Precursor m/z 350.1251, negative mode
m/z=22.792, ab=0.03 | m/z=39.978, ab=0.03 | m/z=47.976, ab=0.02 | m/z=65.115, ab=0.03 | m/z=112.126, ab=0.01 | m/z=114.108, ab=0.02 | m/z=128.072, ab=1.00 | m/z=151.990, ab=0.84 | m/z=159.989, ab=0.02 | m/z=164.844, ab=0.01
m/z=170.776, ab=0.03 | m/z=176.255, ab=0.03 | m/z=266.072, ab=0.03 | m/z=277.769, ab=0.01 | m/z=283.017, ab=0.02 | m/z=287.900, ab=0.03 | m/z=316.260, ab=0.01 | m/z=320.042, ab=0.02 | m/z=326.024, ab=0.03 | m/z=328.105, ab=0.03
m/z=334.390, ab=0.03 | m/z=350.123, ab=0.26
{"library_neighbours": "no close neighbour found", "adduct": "[M-H]-", "formula": "C17H22ClN3O3", "smiles": "O=C(Nc1ccc(Cl)cc1)N1CCCC(C(=O)N2CCOCC2)C1", "instrument": "Bruker timsTOF Pro 2", "collision_energy": "40 eV", "ccs": "207.1"}
